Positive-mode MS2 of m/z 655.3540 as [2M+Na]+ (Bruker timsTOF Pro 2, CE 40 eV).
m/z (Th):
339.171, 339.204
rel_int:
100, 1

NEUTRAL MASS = 316.1821
FORMULA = C15H28N2O3S
PRECURSOR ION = C30H56N4NaO6S2+
FRAGMENTS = 339.171 C15H28N2NaO3S+
